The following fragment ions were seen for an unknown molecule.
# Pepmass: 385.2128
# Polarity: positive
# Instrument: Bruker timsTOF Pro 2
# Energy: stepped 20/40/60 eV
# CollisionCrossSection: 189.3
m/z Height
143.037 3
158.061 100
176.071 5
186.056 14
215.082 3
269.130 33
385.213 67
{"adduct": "[M+H]+", "neutral_mass": "384.2049", "precursor_ion": "C22H29N2O4+", "fragments": "269.130 C16H17N2O2+, 186.056 C11H8NO2+, 158.061 C10H8NO+", "formula": "C22H28N2O4", "rdbe": "10", "name": "6-methoxy-2-{4-[(oxan-2-yl)methoxy]piperidine-1-carbonyl}quinoline", "smiles": "COc1ccc2nc(C(=O)N3CCC(OCC4CCCCO4)CC3)ccc2c1"}
